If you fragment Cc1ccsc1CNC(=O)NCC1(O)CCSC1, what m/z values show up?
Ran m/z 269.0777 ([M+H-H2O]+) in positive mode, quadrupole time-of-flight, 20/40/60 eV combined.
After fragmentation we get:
67.055/0.039 "C5H7+"
77.039/0.073
99.027/0.077 "C5H7S+"
111.027/1.000 "C6H7S+"
159.059/0.037 "C6H11N2OS+"
171.059/0.020 "C7H11N2OS+"
269.079/0.084 "C12H17N2OS2+"
